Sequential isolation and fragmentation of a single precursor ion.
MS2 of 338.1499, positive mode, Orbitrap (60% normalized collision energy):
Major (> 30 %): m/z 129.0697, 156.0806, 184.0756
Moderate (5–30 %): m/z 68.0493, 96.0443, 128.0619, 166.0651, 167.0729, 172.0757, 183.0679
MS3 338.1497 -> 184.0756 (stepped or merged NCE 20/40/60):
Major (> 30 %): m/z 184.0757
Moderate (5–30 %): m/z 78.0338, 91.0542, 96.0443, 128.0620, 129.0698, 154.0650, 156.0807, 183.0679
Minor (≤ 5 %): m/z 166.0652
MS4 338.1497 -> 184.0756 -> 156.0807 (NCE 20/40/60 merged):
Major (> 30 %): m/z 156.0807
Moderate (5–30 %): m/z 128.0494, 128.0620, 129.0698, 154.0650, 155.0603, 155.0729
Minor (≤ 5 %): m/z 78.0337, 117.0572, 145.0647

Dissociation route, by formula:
C19H20N3O3+ -(C7H10N2O2)-> C12H10NO+ -(CO)-> C11H10N+
- Adduct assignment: [M+H]+
- MolecularFormula: C19H19N3O3
- State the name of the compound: 2-(3,5-DIMETHYL-1,2-OXAZOL-4-YL)-N-[(2-PHENOXYPYRIDIN-3-YL)METHYL]ACETAMIDE
- Output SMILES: Cc1noc(C)c1CC(=O)NCc1cccnc1Oc1ccccc1
